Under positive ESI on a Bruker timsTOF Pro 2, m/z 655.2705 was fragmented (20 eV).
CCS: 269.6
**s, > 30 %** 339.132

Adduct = [2M+Na]+
Formula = C17H20N2O4
